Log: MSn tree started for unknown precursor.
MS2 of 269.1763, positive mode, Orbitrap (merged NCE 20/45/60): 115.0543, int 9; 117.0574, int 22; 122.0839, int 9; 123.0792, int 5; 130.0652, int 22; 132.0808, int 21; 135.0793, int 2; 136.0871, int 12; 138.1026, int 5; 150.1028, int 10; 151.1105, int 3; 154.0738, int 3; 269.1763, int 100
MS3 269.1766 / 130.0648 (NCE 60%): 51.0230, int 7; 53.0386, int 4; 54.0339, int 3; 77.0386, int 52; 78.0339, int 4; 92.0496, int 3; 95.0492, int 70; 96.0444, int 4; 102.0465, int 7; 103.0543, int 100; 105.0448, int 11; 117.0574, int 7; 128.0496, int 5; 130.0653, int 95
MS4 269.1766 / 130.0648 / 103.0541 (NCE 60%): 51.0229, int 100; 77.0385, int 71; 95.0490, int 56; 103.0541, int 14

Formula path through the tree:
C16H21N4+, minus C7H13N3 gives C9H8N+, minus CHN gives C8H7+
ADDUCT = [M+H]+
FORMULA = C16H20N4
SMILES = CC(C)c1cc(N2CCCC2c2cccnc2)ncn1
